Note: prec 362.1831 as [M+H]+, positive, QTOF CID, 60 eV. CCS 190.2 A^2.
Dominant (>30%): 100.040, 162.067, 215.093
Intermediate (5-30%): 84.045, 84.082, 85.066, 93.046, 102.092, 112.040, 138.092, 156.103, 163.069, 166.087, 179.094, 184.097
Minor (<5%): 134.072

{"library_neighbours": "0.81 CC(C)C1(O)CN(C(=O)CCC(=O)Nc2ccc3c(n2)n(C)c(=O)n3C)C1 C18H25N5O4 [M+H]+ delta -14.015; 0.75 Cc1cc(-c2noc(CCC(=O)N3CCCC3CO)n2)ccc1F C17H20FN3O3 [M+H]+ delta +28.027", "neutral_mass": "361.1750", "formula": "C17H23N5O4", "precursor_ion": "C17H24N5O4+", "fragments": "215.093 C11H11N4O+; 162.067 C8H8N3O+; 100.040 C4H6NO2+", "smiles": "Cn1c(=O)n(C)c2nc(NC(=O)CCC(=O)N3CCCC3CO)ccc21"}
